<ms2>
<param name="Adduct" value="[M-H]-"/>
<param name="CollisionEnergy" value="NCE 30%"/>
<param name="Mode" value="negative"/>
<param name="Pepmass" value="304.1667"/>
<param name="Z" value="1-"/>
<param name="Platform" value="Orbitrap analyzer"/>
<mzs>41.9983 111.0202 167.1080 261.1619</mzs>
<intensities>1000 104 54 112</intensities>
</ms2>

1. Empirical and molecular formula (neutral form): C16H23N3O3
2. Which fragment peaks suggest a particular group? 41.9983 = cyanate
3. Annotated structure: O=C(NCCn1ccc(=O)[nH]c1=O)C1CC1C1CCCCC1
